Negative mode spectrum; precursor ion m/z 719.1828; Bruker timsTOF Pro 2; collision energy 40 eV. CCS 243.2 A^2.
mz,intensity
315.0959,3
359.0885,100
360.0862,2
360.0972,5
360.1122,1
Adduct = [2M-H]-
Formula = C17H16N2O7
